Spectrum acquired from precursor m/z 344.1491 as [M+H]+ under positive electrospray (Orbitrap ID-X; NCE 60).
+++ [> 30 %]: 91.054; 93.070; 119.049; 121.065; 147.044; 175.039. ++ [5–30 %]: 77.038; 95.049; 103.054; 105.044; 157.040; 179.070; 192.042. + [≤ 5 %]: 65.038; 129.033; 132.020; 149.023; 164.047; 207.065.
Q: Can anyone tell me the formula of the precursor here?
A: C19H22NO5+
Q: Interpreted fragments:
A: 175.039 C10H7O3+; 147.044 C9H7O2+; 121.065 C8H9O+; 119.049 C8H7O+; 91.054 C7H7+
Q: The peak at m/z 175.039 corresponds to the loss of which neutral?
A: C9H15NO2
Q: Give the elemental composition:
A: C19H21NO5
Q: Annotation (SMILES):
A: COc1cc(C=CC(=O)NCCc2ccc(O)cc2)cc(OC)c1O
Q: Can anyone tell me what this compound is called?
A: N-Trans-Sinapoyltyramine
